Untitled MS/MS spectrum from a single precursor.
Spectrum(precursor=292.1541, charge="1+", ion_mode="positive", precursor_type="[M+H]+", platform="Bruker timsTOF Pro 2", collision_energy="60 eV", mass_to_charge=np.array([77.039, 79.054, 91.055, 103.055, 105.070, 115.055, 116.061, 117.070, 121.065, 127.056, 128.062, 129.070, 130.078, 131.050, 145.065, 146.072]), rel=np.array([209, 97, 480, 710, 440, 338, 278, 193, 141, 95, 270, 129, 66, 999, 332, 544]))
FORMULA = C16H21NO4
SMILES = COc1cc(C2(C(=O)N(C)C(C)C(=O)O)CC2)ccc1C
